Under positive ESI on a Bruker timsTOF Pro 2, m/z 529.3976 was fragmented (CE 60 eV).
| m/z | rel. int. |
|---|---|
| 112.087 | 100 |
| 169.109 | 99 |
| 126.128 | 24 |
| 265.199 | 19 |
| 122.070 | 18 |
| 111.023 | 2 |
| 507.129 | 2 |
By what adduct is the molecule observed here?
[2M+H]+
Neutral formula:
C14H24N4O
Peak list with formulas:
169.109 C7H13N4O+, 126.128 C8H16N+, 122.070 C6H8N3+, 112.087 C5H10N3+
2D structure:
Cc1n[nH]c(C)c1NC(=O)CNC1CCCC1(C)C
